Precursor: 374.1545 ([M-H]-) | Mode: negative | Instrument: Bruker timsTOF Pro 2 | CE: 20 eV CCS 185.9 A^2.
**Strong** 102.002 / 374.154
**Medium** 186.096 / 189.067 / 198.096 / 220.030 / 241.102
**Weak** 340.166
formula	C19H25N3O3S
precursor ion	C19H24N3O3S-
fragments	220.030 C10H8N2O2S-; 189.067 C10H9N2O2-; 102.002 C3H4NOS-
smiles	COc1cccc(-c2noc(CSCC(=O)NC3CCCCC3C)n2)c1
